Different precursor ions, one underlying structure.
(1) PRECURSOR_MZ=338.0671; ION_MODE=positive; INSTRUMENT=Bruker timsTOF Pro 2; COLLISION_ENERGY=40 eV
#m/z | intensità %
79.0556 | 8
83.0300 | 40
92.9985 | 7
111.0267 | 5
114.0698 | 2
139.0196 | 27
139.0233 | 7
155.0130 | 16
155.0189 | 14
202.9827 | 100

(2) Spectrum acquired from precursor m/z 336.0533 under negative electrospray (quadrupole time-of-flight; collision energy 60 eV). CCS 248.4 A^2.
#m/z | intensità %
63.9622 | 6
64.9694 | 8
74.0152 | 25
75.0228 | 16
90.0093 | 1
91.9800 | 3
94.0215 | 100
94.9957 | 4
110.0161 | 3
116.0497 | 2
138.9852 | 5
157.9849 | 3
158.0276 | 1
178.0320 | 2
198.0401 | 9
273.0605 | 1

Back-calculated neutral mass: 337.0598 from 338.0671 as [M+H]+; 337.0606 from 336.0533 as [M-H]-.
{"formula": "C13H14F3NO4S", "fragments": "from the [M-H]- precursor, 198.0401 C6H10F2NO2S-, 94.0215 C6H3F-, 75.0228 C6H3-, 74.0152 C6H2-, 64.9694 HO2S-", "smiles": "CC1(CC(F)F)CN(S(=O)(=O)c2ccc(C(=O)O)cc2F)C1"}
